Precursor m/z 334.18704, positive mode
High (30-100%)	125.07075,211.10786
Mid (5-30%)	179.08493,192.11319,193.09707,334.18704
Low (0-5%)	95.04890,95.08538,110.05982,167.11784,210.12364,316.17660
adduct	[M+H]+
neutral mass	333.1801
formula	C16H23N5O3
fragments	316.17660 C16H22N5O2+; 193.09707 C10H13N2O2+; 192.11319 C10H14N3O+; 167.11784 C9H15N2O+; 125.07075 C6H9N2O+
smiles	C(CC1C(=O)NN=C1C)NC(=O)c1nn(C)c2c1CC(C)OC2C
instrument	Orbitrap ID-X
collision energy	NCE 30
